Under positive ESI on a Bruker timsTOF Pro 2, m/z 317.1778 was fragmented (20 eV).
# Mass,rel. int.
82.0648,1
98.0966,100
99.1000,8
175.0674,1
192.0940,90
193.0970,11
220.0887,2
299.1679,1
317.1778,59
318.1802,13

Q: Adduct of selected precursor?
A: [M+H]+
Q: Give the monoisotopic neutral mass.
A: 316.1699
Q: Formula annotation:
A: C17H21FN4O
Q: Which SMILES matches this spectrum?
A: Cc1c(NC(=O)C2NCCC2(C)C)cnn1-c1ccccc1F
